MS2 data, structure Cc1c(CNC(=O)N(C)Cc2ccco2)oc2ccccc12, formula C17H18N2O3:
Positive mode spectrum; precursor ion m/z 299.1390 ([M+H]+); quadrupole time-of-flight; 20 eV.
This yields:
Strong (>30%):
145.065
Medium (5-30%):
81.034; 167.082
CCS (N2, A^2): 168.8
